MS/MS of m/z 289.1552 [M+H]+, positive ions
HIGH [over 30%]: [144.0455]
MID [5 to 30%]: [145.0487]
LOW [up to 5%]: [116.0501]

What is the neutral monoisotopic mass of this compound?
288.1474
Formula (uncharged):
C16H20N2O3
Give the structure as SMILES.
COC(=O)CN(CC(C)C)C(=O)c1cccc2cc[nH]c12
What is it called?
methyl 2-[1-(1H-indol-7-yl)-N-(2-methylpropyl)formamido]acetate
MS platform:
Bruker timsTOF Pro 2
CE:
20 eV
Collision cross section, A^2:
164.5
